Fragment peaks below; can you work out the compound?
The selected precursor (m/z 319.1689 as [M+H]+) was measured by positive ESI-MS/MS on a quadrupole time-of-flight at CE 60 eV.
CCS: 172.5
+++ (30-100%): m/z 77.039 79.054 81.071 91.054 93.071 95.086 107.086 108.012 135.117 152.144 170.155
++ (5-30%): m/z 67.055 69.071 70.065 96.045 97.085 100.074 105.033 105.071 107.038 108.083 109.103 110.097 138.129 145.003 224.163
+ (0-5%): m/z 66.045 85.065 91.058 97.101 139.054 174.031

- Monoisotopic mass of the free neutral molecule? 318.1613
- Precursor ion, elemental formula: C14H27N2O4S+
- Annotate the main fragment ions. 170.155 C10H20NO+, 95.086 C7H11+, 93.071 C7H9+
- Write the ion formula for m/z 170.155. C10H20NO+
- What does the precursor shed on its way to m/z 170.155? C4H7NO3S
- Provide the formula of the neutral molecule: C14H26N2O4S
- RDBE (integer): 3
- Groups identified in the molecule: amide; alcohol; sulfonamide; piperidine
- Give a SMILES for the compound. CS(=O)(=O)NCCC(=O)N1CC2(CCCC2)CCC1CO
